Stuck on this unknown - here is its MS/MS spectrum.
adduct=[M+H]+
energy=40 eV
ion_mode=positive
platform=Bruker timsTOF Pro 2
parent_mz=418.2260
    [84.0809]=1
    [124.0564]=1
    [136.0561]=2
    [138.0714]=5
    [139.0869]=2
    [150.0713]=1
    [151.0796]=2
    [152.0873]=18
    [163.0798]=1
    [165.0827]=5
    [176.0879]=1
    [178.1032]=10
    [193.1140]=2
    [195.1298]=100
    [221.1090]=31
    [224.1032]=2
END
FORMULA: C21H28FN5O3
SMILES: CC1CN(c2cccc(F)c2)CCN1C(=O)NCC1CCCC12NC(=O)N(C)C2=O
